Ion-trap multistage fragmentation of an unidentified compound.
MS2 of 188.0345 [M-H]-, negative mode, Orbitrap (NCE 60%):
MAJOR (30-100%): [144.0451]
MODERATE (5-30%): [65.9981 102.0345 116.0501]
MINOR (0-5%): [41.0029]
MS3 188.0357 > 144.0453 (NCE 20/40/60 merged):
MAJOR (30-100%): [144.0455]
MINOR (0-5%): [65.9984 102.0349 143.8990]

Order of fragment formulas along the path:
C10H6NO3- -(CO2)-> C9H6NO-
formula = C10H7NO3
np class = Alkaloids > Anthranilic acid alkaloids
smiles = O=C(O)c1cc(=O)c2ccccc2[nH]1
name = kynurenic acid
main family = Hominidae
